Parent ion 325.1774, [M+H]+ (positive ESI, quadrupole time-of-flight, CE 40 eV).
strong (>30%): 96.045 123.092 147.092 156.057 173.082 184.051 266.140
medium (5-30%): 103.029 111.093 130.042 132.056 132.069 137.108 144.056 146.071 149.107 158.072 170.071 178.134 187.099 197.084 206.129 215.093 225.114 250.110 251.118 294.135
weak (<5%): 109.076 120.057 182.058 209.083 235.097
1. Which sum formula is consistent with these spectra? C17H20N6O
2. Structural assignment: Cc1nn(C)c(C)c1C1C(Nc2ccc(C#N)cn2)CC(=O)N1C
3. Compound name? 6-{[(2S,3R)-1-methyl-5-oxo-2-(1,3,5-trimethyl-1H-pyrazol-4-yl)pyrrolidin-3-yl]amino}pyridine-3-carbonitrile
